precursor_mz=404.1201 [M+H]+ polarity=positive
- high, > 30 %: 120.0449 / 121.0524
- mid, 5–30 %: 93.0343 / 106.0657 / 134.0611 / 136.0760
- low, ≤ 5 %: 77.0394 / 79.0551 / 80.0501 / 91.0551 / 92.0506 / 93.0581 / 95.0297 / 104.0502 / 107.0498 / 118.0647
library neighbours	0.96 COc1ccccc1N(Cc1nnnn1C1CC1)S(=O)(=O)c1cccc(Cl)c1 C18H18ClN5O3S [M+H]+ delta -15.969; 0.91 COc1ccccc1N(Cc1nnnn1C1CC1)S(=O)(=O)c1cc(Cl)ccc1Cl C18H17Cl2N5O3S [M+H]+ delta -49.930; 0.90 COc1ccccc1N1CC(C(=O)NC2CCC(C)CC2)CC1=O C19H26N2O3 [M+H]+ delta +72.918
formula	C18H18FN5O3S
groups	methoxy; aniline nitrogen; sulfonamide; benzene ring; aryl fluoride
smiles	COc1ccccc1N(Cc1nnnn1C1CC1)S(=O)(=O)c1ccc(F)cc1
instrument	Bruker timsTOF Pro 2
collision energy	60 eV
ccs	185.0
